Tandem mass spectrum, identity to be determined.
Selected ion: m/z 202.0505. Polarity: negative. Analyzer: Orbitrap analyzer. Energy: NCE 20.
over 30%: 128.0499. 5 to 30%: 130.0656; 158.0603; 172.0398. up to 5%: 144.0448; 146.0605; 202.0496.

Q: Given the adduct [M-H]-, what is the neutral mass? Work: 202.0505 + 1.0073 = 203.0578 Da.
Filtering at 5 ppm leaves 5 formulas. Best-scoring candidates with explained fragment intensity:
C9H11F2NS -1.2 ppm, 12%
C11H9NO3 -2.3 ppm, 100%
C5H10N5O2P +2.8 ppm, 72%
The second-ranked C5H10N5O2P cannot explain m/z 130.0656, whereas C11H9NO3 assigns it as C9H8N-.
Formula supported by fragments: C11H9NO3, -2.3 ppm, RDBE 8.
Working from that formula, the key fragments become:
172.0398 C10H6NO2-, loss of formaldehyde (CH2O)
158.0603 C10H8NO-, loss of carbon dioxide (CO2)
144.0448 C9H6NO-, loss of C2H2O2
130.0656 C9H8N-, loss of C2O3
128.0499 C9H6N-, loss of C2H2O3
Which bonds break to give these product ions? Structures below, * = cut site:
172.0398 *c1c(C(=O)O)cnc2ccccc12
158.0603 *c1cnc2ccccc2c1OC
144.0448 *Oc1c(*)cnc2ccccc12
130.0656 *c1cnc2ccccc2c1*
Final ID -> COc1c(C(=O)O)cnc2ccccc12 | C11H9NO3
